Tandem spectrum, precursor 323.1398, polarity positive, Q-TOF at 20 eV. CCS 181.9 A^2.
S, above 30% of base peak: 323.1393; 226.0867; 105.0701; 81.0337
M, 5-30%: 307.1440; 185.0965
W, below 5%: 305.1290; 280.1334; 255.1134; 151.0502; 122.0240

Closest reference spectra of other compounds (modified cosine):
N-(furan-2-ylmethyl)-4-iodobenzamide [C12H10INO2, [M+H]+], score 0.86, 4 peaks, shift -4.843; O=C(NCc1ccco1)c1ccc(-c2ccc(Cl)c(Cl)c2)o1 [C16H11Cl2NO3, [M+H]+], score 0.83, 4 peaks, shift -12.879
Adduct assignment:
[M+H]+
Neutral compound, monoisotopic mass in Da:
322.1317
Give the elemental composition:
C19H18N2O3
Identify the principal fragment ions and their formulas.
226.0867 C14H12NO2+, 105.0701 C8H9+, 81.0337 C5H5O+
Candidate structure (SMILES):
Cc1cccc(Cn2cccc(C(=O)NCc3ccoc3)c2=O)c1
